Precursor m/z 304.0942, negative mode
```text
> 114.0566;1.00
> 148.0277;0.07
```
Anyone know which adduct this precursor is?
[M-H]-
Chemical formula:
C14H15N3O5
Fragment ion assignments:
148.0277 C7H4N2O2-; 114.0566 C5H8NO2-
Can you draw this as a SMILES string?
O=C(O)C1CCCN1C(=O)CCc1nc(-c2ccoc2)no1
Which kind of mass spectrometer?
Bruker timsTOF Pro 2
CE:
40 eV
Collision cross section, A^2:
177.2
